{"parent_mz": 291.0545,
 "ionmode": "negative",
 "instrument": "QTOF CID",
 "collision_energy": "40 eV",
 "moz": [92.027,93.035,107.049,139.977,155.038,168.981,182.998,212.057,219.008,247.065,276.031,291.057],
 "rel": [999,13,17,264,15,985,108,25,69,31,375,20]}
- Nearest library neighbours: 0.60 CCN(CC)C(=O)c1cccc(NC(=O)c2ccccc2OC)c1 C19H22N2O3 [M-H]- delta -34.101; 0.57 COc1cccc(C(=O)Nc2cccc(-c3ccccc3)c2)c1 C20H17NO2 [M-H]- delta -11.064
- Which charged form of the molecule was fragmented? [M-H]-
- Exact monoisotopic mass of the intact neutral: 292.0615
- From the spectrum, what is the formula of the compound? C14H13ClN2O3
- Ion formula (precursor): C14H12ClN2O3-
- Loss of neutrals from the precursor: CH3 (a methyl radical) to 276.031
- Annotation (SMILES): c1c(NC(=O)c2cccc(OC)c2)cn(C)c(=O)c1Cl
